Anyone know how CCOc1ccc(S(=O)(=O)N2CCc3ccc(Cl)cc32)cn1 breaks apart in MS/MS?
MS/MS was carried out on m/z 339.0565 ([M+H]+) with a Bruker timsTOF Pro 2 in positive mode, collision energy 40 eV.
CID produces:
311.0258; 2
188.0385; 2
160.0067; 83
153.0342; 83
152.0264; 64
123.0681; 50
118.0651; 8
117.0577; 19
112.0393; 5
111.0314; 2
95.0366; 100
78.0338; 3
77.0259; 5
